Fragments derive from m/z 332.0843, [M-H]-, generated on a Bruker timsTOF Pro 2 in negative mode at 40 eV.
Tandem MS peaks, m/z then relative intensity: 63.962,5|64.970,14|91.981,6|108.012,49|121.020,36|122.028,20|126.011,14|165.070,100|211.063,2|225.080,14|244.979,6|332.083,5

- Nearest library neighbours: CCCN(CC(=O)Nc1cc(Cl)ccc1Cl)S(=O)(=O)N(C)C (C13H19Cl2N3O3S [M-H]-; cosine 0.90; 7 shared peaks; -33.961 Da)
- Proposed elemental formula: C13H20ClN3O3S
- MS2 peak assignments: 165.070 C5H13N2O2S-, 121.020 C3H7NO2S-, 108.012 C2H6NO2S-
- How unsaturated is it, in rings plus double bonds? 5
- Molecular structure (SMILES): CCCN(CC(=O)Nc1ccc(Cl)cc1)S(=O)(=O)N(C)C
